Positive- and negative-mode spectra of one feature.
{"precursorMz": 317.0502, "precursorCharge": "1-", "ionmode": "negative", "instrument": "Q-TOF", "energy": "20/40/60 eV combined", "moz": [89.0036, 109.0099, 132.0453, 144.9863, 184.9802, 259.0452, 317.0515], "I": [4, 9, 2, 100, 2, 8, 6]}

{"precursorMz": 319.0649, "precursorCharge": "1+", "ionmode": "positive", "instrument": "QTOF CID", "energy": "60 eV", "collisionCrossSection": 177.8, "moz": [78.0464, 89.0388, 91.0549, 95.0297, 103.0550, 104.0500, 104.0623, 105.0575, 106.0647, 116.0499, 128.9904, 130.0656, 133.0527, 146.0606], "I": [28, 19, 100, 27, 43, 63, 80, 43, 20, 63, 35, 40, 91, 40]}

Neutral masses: 318.0575 from 317.0502 as [M-H]-; 318.0576 from 319.0649 as [M+H]+.
Formula	C16H12ClFN2O2
Fragments	from the [M+H]+ precursor, 146.0606 C9H8NO+, 130.0656 C9H8N+, 116.0499 C8H6N+, 105.0575 C7H7N+, 104.0500 C7H6N+
Smiles	N#CCc1ccc(NC(=O)COc2ccc(F)cc2Cl)cc1
